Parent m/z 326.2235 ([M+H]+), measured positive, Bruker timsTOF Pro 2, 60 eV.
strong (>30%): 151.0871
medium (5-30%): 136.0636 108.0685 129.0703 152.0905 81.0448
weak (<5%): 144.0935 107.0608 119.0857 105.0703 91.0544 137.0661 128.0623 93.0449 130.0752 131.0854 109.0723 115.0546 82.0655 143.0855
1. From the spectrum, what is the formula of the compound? C20H27N3O
2. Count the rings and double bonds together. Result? 9
3. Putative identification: 3-[2-(2,5-dimethylphenyl)pyrrolidine-1-carbonyl]-1-methyl-5-(propan-2-yl)-1H-pyrazole
4. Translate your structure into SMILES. c1c(C)ccc(C)c1C1CCCN1C(=O)c1cc(C(C)C)n(C)n1
